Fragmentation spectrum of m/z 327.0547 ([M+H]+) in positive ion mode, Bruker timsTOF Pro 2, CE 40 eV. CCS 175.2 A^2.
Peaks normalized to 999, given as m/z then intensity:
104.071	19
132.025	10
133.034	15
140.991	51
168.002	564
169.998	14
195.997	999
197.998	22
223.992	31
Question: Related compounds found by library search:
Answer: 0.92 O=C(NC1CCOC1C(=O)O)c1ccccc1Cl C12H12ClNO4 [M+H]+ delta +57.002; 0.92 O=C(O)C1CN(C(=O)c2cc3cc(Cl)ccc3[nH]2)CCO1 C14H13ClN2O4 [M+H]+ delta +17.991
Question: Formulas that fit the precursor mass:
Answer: C14H12ClFN2O4 (+1.4 ppm), C11H14F3N2O2PS (+2.6 ppm), C8H13F3O10 (+4.1 ppm), C9H12F2N4O5S (-6.8 ppm), C15H7FN4O4 (+7.0 ppm); 101 CHNOPSFCl formulas within 10 ppm
Question: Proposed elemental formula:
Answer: C14H12ClFN2O4
Question: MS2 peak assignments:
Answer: 223.992 C10H4ClFNO2+, 195.997 C9H4ClFNO+, 168.002 C8H4ClFN+
Question: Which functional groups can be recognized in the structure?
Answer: amide, alcohol, benzene ring, pyrrolidine, aryl fluoride, aryl chloride
Question: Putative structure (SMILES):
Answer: O=C(c1cc(-c2cccc(Cl)c2F)no1)N1CC(O)C(O)C1
